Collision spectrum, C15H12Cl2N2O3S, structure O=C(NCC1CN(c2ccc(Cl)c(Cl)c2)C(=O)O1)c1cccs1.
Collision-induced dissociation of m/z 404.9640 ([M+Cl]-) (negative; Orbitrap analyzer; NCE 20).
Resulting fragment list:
146.937   0.167
190.927   0.193
324.996   1.000
